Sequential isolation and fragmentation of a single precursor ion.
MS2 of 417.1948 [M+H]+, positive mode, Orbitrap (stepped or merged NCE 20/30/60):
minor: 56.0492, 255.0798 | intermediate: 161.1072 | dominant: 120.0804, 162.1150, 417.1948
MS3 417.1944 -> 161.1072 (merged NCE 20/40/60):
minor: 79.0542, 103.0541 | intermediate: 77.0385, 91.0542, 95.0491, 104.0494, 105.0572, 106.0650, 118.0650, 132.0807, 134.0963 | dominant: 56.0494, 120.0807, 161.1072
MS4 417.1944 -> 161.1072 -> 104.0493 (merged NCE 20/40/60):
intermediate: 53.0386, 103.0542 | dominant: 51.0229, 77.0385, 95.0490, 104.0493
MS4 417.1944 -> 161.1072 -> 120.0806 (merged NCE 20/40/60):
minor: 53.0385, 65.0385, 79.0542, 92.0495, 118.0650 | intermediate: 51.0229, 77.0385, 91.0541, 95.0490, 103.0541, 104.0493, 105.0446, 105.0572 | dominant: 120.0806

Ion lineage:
C21H29N4O3S+ -(C11H16N2O3S)-> C10H13N2+ -(C3H7N)-> C7H6N+
C21H29N4O3S+ -(C11H16N2O3S)-> C10H13N2+ -(C2H3N)-> C8H10N+
{"formula": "C21H28N4O3S", "name": "2-(2-METHYLPROPYL)-7-[(4-PHENYLPIPERAZIN-1-YL)SULFONYL]-1H,2H,3H,4H-PYRROLO[1,2-A]PYRAZIN-1-ONE", "smiles": "CC(C)CN1CCn2cc(S(=O)(=O)N3CCN(c4ccccc4)CC3)cc2C1=O"}
